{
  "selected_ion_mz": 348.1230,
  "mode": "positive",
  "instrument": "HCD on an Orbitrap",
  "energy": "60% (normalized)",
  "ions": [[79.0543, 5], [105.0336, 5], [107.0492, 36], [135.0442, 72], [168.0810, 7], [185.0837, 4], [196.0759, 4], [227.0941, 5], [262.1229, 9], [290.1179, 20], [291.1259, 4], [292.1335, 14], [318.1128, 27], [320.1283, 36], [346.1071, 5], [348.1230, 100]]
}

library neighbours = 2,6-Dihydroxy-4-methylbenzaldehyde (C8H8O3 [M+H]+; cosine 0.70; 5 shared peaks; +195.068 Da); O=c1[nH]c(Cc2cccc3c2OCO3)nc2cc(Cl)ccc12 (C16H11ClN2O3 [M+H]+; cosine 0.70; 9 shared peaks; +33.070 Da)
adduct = [M+H]+
formula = C21H17NO4
precursor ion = C21H18NO4+
diagnostic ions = 135.0442 = methylenedioxybenzyl or methoxybenzoyl; 107.0492 = hydroxybenzyl
rdbe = 14
groups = benzene ring; pyridine
smiles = c1cc2c(cc1Cc1cncc(Cc3ccc4c(c3)OCO4)c1)OCO2
